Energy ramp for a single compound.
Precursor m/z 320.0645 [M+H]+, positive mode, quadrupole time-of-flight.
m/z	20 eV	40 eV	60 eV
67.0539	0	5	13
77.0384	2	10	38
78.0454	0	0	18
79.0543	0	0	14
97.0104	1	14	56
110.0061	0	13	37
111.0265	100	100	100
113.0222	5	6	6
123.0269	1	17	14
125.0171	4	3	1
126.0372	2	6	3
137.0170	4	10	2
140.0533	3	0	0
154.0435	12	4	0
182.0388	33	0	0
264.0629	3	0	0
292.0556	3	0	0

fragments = 111.0265 C6H7S+, 97.0104 C5H5S+
formula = C13H13N5OS2
smiles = O=C(Cn1nnc(-c2cccs2)n1)NCCc1cccs1
